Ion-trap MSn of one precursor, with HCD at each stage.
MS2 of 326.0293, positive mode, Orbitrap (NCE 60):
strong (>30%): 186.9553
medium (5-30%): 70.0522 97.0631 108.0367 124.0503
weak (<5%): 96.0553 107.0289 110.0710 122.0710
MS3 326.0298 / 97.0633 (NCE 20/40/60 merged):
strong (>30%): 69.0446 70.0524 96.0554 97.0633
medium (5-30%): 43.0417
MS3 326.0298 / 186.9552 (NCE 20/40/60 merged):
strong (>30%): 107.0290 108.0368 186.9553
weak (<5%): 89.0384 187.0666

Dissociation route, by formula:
C13H14BrFN3O+, minus C9H7BrFO gives C4H7N3+
C13H14BrFN3O+, minus C6H9N3O gives C7H5BrF+
ADDUCT: [M+H]+
FORMULA: C13H13BrFN3O
SMILES: CC(=O)N(Cc1cc(F)ccc1Br)c1cnn(C)c1
